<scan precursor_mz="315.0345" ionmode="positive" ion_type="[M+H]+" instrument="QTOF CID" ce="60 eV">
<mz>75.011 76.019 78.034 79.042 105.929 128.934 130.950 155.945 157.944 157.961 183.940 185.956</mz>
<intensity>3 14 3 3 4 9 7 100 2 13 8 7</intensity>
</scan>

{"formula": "C12H15BrN2O3", "groups": "amide, alcohol, methoxy, pyridine, pyrrolidine, aryl bromide", "smiles": "COC1CC(CO)N(C(=O)c2cncc(Br)c2)C1"}
